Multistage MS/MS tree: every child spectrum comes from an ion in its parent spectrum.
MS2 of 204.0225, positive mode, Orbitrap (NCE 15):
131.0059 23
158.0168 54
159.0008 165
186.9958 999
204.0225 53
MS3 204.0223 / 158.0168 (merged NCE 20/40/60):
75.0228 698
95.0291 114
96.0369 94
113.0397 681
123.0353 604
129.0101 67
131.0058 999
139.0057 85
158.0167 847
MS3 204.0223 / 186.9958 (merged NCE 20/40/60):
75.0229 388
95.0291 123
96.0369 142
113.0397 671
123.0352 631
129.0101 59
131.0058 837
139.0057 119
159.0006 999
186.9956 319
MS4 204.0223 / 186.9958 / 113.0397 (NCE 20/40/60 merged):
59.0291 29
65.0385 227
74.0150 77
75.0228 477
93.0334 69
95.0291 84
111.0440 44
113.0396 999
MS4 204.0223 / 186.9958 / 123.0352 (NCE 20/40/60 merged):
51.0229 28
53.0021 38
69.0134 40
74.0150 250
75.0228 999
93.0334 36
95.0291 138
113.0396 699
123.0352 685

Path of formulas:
C8H8ClFNO2+, minus CH2O2 gives C7H6ClFN+
C8H8ClFNO2+, minus H3N gives C8H5ClFO2+
Question: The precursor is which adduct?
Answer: [M+H]+
Question: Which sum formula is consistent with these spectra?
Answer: C8H7ClFNO2
Question: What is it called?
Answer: 4-Chloro-3-fluoro-DL-phenylglycine
Question: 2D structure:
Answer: NC(C(=O)O)c1ccc(Cl)c(F)c1
